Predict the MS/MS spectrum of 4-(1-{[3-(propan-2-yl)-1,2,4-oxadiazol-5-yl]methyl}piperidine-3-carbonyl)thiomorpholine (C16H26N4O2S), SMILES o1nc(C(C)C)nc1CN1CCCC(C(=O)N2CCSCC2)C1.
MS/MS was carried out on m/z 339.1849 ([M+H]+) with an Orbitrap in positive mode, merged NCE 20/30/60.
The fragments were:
MODERATE | 96.0806 [C6H10N+]; 98.0962 [C6H12N+]; 116.0526 [C5H10NS+]; 124.0755 [C7H10NO+]; 126.0912 [C7H12NO+]; 184.0791 [C9H14NOS+]
INTENSE | 227.1214 [C11H19N2OS+]; 339.1843 [C16H27N4O2S+]
